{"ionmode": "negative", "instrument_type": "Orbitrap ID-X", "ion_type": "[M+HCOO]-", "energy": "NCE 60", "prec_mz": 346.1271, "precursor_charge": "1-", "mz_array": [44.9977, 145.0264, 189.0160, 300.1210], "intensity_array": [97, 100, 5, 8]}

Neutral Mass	301.1290
Formula	C15H18F3NO2
Fragments	300.1210 C15H17F3NO2-, 145.0264 C7H4F3-
Smiles	CC1(CNC(=O)c2cccc(C(F)(F)F)c2)CCOCC1
